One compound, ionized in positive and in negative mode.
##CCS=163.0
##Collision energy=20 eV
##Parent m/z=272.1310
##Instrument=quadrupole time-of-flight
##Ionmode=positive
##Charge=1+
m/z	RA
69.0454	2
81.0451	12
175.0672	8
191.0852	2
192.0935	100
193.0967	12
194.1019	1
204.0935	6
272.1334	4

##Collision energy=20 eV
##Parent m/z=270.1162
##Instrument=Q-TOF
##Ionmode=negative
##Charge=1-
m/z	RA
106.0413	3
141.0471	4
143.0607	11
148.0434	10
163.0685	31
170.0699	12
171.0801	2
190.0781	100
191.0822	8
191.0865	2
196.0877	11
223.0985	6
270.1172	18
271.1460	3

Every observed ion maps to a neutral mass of 271.1237 from 272.1310 as [M+H]+; 271.1235 from 270.1162 as [M-H]-.
Formula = C14H14FN5
Fragments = from the [M-H]- precursor, 223.0985 C13H11N4-; 190.0781 C10H9FN3-; 163.0685 C9H8FN2-; 143.0607 C9H7N2-; 141.0471 C9H5N2-
Smiles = Cc1c(NCc2ncc[nH]2)cnn1-c1ccccc1F
